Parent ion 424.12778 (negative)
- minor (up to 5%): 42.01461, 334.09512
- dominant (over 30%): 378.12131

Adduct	[M+HCOO]-
Formula	C18H22ClN3O4
Fragments	378.12131 C18H21ClN3O4-
Smiles	c1c(CNC(=O)c2n[nH]c3c2CC(C)OC3C)cc(OC)c(OC)c1Cl
Instrument	Orbitrap ID-X
Collision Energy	20% (normalized)
